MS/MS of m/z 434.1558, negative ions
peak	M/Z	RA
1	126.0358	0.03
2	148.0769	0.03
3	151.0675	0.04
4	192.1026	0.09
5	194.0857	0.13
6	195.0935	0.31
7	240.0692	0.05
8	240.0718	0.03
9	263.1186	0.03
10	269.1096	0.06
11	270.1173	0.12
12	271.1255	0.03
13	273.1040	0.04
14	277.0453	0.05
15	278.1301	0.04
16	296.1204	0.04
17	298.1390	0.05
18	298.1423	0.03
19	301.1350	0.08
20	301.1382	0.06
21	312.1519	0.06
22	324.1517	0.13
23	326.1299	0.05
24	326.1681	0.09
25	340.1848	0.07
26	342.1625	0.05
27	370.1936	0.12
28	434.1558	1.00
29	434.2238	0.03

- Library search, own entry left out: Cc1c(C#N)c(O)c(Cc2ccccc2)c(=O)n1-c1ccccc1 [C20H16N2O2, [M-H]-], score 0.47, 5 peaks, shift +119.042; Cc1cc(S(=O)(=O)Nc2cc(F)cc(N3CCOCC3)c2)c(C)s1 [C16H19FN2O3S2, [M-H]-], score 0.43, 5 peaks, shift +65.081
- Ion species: [M-H]-
- Assigned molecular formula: C21H26FN3O4S
- Identify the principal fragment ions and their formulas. 277.0453 C13H10FN2O2S-; 240.0692 C11H14NO3S-; 195.0935 C10H12FN2O-; 151.0675 C8H8FN2-; 148.0769 C9H10NO-
- SMILES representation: CCN(CC)C(=O)c1ccc(S(=O)(=O)Nc2cc(F)cc(N3CCOCC3)c2)cc1
- MS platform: Orbitrap ID-X
- Which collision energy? stepped or merged NCE 20/60
